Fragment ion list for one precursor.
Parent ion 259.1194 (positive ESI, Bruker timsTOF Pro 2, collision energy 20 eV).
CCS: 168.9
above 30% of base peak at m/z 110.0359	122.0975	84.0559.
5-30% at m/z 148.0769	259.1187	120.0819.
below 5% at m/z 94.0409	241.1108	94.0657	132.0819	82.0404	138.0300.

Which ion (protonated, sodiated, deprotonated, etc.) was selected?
[M+H]+
What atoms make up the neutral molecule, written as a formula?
C13H14N4O2
Assigned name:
N'-(4-ethylphenyl)-N-(1H-pyrazol-3-yl)ethanediamide
Putative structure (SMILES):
C(=O)(Nc1ccc(CC)cc1)C(=O)Nc1cc[nH]n1
